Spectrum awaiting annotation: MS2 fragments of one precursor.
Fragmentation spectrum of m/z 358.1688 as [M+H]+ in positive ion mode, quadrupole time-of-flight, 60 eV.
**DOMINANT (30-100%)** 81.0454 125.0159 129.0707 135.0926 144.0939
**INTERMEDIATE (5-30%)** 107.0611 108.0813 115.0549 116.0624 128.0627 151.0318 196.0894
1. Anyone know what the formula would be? C20H24ClN3O
2. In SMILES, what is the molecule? CC1c2cn[nH]c2CCC1C(=O)N1CCC(c2ccc(Cl)cc2)CC1
